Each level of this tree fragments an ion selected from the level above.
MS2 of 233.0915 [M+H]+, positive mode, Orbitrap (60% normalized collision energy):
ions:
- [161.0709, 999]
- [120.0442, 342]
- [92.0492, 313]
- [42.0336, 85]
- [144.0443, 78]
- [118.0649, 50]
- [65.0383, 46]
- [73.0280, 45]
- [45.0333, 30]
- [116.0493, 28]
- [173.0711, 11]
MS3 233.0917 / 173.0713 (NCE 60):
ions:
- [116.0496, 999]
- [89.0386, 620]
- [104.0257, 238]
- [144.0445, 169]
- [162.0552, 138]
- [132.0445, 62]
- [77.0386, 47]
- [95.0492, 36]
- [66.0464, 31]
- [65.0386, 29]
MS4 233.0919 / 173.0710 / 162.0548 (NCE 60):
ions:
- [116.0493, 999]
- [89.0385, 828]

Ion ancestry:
C12H13N2O3+, minus C2H4O2 gives C10H9N2O+
FORMULA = C12H12N2O3
SMILES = C(CC(=O)O)n1c(C)nc2ccccc2c1=O
NAME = 3-(2-METHYL-4-OXO-4H-QUINAZOLIN-3-YL)-PROPIONIC ACID
